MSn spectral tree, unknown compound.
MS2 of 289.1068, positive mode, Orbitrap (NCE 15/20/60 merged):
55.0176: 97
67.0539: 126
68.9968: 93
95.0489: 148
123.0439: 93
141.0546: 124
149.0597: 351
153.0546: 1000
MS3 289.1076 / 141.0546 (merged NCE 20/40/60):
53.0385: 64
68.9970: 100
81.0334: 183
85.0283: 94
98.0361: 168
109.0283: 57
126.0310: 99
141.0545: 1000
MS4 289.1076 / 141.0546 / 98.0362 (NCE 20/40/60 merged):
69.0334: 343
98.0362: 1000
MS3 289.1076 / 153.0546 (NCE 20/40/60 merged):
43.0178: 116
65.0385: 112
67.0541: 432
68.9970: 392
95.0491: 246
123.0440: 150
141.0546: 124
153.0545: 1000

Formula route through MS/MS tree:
C16H17O5+, minus C9H8O2 gives C7H9O3+, minus C2H3O gives C5H6O2+
C16H17O5+, minus C8H8O2 gives C8H9O3+
So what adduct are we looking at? [M+H]+
Which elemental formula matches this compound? C16H16O5
Name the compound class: Phenylpropanoids and polyketides > Linear 1,3-diarylpropanoids
To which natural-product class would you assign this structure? Shikimates and Phenylpropanoids / Flavonoids
Translate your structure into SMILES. COc1cc(O)cc(O)c1CCC(=O)c1ccc(O)cc1
Library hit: Loureirin D
Where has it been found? Dracaena cochinchinensis
